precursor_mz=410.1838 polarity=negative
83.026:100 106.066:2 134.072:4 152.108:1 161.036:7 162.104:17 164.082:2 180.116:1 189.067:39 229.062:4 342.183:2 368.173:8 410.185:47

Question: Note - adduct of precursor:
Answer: [M-H]-
Question: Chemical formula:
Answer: C21H25N5O4
Question: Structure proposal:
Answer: CCn1c(=O)c2ccccc2n(CC(=O)NC2(c3noc(C)n3)CCCCC2)c1=O
Question: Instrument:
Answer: Bruker timsTOF Pro 2
Question: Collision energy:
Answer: 20/40/60 eV combined
Question: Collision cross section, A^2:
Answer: 195.9
